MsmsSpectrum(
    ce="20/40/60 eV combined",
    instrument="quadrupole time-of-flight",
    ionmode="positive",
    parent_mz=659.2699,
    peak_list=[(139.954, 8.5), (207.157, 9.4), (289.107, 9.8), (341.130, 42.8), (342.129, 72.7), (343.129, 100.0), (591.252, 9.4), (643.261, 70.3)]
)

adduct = [2M+Na]+
formula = C17H22N2O2S
precursor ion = C34H44N4NaO4S2+
rdbe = 8
